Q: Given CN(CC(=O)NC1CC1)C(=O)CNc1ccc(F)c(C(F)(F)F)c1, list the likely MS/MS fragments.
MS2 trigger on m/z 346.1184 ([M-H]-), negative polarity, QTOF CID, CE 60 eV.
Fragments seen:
73.010, 2 | 97.039, 2 | 143.011, 20 | 158.020, 7 | 163.017, 75 | 178.029, 100 | 182.021, 3
CCS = 176.2
